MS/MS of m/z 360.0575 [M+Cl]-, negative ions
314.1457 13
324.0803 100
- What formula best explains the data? C17H15N3O2S
- Which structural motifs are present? amide; benzene ring; thiophene
- Output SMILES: CCOc1ccc(-c2cccc(NC(=O)c3cccs3)c2)nn1
- Which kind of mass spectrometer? Orbitrap ID-X
- Which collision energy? NCE 15%
